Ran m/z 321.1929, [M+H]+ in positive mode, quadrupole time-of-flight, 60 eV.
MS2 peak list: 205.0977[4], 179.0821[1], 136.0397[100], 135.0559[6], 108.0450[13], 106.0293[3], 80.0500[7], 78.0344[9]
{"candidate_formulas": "C16H24N4O3 (+2.4 ppm), C16H32O2S2 (+3.9 ppm), C13H25F5N2O (-9.6 ppm); 18 CHNOPSFCl formulas within 10 ppm", "formula": "C16H24N4O3", "precursor_ion": "C16H25N4O3+", "smiles": "Cn1cccc(C(=O)N2CCCN(CC(=O)NCC)CC2)c1=O"}
